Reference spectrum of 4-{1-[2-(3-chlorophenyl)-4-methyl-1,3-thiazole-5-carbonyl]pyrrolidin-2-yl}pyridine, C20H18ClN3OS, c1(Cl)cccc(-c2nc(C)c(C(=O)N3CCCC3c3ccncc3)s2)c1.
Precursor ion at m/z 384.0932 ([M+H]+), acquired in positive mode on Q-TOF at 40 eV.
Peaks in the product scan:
Abundant, 30-100%: [235.994 [C11H7ClNOS+]]
Less abundant, 5-30%: [147.092 [C9H11N2+]; 207.999 [C10H7ClNS+]; 384.094 [C20H19ClN3OS+]]
Low abundance, 0-5%: [80.050 [C5H6N+]]
